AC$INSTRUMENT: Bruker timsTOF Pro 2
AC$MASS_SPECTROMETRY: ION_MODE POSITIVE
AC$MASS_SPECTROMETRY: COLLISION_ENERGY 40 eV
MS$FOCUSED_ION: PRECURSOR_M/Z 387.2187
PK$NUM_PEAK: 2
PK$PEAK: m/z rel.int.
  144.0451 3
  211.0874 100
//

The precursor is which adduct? [M+H]+. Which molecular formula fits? C24H26N4O. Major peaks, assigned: 211.0874 C13H11N2O+, 144.0451 C9H6NO+. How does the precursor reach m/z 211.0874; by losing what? C11H16N2. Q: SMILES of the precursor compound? N#CCCCn1cc(C(=O)N2CCN(Cc3ccccc3)CC2)c2ccccc21.
